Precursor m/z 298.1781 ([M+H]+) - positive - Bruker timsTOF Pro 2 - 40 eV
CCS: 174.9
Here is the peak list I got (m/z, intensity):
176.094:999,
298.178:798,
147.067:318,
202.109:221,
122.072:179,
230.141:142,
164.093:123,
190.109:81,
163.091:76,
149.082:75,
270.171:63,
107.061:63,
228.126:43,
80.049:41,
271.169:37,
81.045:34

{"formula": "C15H19N7", "smiles": "Cc1nc(N2CCC(c3cn[nH]c3)CC2)c2cnn(C)c2n1"}
